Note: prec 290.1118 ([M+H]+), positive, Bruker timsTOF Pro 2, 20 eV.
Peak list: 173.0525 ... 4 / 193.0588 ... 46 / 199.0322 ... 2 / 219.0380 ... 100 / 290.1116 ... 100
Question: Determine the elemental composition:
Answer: C12H14F3N3O2
Question: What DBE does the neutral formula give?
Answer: 6
Question: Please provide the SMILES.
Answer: COc1cc(C(F)(F)F)ncc1NC(=O)NCC1CC1
